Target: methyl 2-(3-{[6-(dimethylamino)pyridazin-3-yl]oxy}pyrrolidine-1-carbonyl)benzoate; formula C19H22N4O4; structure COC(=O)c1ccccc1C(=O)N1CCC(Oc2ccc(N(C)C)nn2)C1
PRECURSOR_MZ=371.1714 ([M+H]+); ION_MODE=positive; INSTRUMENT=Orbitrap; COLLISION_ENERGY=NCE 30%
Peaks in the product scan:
339.1452/0.04, 232.0972/0.02, 200.0707/0.14, 192.1132/0.09, 163.0390/1.00, 140.0819/0.18
